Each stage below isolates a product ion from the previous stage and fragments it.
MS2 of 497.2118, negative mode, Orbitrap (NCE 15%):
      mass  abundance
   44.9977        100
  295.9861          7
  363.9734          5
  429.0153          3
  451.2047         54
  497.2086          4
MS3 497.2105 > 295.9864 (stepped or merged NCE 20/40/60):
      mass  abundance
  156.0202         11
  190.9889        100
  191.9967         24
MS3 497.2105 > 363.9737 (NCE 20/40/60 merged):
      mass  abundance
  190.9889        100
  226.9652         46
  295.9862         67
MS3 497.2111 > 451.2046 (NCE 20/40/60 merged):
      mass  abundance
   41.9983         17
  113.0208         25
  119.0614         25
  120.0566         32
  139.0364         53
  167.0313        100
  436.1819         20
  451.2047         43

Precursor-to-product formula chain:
C25H27F2N6O3- -(CH2O2)-> C24H25F2N6O-
1. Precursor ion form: [M+HCOO]-
2. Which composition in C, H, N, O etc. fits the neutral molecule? C24H26F2N6O
3. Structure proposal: CC(NC(=O)CCc1ccc(F)c(F)c1)c1cncc(N2CCN(c3ccccn3)CC2)n1
